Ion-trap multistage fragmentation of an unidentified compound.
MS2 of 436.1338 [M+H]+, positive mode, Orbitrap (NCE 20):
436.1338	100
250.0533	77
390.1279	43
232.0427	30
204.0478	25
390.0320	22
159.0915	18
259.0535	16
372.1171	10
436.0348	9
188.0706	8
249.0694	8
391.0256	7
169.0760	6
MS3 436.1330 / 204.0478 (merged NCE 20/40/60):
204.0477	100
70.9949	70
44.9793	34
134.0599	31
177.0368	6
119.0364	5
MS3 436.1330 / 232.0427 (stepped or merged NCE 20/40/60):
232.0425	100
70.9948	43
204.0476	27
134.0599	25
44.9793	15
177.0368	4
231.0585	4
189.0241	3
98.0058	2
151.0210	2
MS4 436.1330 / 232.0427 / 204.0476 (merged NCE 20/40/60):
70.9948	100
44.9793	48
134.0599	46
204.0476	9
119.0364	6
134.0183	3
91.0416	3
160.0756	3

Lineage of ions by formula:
C23H22N3O4S+, minus C12H12N2O3 gives C11H10NOS+
C23H22N3O4S+, minus C11H12N2O2 gives C12H10NO2S+, minus CO gives C11H10NOS+
Question: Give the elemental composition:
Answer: C23H21N3O4S
Question: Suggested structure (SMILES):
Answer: COc1ccc(-c2nc(CC(=O)NC(Cc3c[nH]c4ccccc34)C(=O)O)cs2)cc1
